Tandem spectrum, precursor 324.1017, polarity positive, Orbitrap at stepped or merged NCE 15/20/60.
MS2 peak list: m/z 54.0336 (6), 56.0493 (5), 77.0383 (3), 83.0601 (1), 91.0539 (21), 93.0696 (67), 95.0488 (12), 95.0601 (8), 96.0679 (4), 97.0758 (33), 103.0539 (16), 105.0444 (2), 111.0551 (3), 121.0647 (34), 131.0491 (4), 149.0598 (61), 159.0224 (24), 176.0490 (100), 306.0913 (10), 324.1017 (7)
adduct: [M+H]+
neutral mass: 323.0940
precursor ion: C14H18N3O4S+
fragments: 176.0490 C5H10N3O2S+; 159.0224 C5H7N2O2S+; 149.0598 C9H9O2+; 121.0647 C8H9O+; 103.0539 C8H7+; 97.0758 C5H9N2+; 93.0696 C7H9+; 91.0539 C7H7+
diagnostic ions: 91.0539 = benzyl/tropylium
formula: C14H17N3O4S
rdbe: 8
groups: carboxylic acid; sulfonamide; benzene ring; pyrazole
smiles: Cc1cnn(C)c1S(=O)(=O)NCc1ccccc1CC(=O)O
